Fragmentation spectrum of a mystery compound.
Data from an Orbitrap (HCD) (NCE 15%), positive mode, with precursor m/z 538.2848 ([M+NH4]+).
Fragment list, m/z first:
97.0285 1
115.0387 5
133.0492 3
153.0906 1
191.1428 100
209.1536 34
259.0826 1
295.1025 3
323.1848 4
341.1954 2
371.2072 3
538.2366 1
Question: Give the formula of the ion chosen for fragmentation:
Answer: C24H44NO12+
Question: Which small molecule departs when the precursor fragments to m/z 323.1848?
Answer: C6H17NO7
Question: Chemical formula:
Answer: C24H40O12
Question: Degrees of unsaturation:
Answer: 5
Question: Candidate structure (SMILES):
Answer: CC(C=CC1(O)C(C)CC(=O)CC1(C)C)OC1OC(COC2OCC(O)C(O)C2O)C(O)C(O)C1O
